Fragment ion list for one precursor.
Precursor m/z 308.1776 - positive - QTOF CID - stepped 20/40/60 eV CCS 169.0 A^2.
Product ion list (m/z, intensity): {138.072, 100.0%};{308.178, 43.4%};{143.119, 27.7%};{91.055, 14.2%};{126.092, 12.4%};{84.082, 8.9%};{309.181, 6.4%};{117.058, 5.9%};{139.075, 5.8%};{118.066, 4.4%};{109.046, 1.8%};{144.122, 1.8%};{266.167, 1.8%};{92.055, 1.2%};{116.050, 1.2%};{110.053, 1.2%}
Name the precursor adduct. [M+H]+. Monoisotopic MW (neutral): 307.1696. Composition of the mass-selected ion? C16H23FN3O2+. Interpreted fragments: 143.119 C7H15N2O+, 138.072 C8H9FN+, 126.092 C7H12NO+. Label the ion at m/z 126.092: C7H12NO+. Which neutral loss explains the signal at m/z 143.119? C9H8FNO. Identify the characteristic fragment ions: 84.082 = tetrahydropyridinium (piperidine type). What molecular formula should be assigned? C16H22FN3O2. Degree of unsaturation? 7. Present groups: amide; aniline nitrogen; benzene ring; piperidine; aryl fluoride. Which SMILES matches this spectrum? CC(=O)N1CCC(NC(=O)CNc2cccc(C)c2F)CC1.
